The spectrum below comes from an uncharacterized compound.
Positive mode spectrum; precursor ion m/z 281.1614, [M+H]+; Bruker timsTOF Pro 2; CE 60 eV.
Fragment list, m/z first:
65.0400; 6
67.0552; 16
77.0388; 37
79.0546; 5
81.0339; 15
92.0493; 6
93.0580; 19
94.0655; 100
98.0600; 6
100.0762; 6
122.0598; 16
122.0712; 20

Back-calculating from [M+H]+, 281.1614 - 1.0073 yields a neutral mass of 280.1541 Da.
Mass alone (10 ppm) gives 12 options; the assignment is C13H20N4O3, error +2.1 ppm, RDBE 6.
Explained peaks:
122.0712 C6H8N3+, loss of C7H13NO3
122.0598 C7H8NO+, loss of C6H13N3O2
94.0655 C6H8N+, loss of C7H13N3O3
93.0580 C6H7N+, loss of C7H14N3O3
81.0339 C5H5O+, loss of C8H16N4O2
77.0388 C6H5+, loss of C7H16N4O3
67.0552 C5H7+, loss of C8H14N4O3
The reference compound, COCC1CN(C(=O)C2CCCc3[nH]nnc32)CCO1, has the formula C13H20N4O3.
